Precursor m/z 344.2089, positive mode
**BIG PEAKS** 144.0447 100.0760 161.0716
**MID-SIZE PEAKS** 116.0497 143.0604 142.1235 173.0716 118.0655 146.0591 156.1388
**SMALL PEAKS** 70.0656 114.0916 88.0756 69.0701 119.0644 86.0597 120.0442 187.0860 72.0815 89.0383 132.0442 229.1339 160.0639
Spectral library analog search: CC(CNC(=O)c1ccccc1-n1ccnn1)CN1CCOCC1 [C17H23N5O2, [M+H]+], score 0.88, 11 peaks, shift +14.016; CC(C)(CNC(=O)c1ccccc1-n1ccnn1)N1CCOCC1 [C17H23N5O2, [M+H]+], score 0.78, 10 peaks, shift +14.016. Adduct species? [M+H]+. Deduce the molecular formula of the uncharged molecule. C18H25N5O2. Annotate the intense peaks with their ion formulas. 156.1388 C9H18NO+, 142.1235 C8H16NO+, 118.0655 C8H8N+, 116.0497 C8H6N+, 100.0760 C5H10NO+. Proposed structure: CC(C)C(CNC(=O)c1ccccc1-n1ccnn1)N1CCOCC1. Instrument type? Bruker timsTOF Pro 2. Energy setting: 40 eV. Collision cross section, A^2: 175.0.
